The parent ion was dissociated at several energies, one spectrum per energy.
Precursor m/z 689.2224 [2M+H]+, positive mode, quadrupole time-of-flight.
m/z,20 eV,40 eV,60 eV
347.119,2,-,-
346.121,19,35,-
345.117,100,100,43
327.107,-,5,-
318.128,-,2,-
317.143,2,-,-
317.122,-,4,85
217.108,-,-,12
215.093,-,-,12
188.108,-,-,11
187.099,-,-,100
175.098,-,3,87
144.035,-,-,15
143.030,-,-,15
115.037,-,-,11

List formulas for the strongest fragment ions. 217.108 C11H13N4O+; 215.093 C11H11N4O+
Which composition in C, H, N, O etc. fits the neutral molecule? C17H14F2N4O2
Resolved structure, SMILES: Cn1cnnc1-c1ccccc1NC(=O)COc1ccc(F)cc1F
